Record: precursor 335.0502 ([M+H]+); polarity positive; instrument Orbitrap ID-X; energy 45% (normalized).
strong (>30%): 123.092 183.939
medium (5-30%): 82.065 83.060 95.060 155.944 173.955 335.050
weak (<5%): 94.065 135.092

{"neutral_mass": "334.0429", "precursor_ion": "C14H16BrN4O+", "fragments": "183.939 C6H3BrNO+; 123.092 C7H11N2+; 83.060 C4H7N2+", "formula": "C14H15BrN4O", "rdbe": "9", "groups": "amide; pyridine; imidazole; aryl bromide", "smiles": "Cc1nccn1CC1CN(C(=O)c2cncc(Br)c2)C1"}
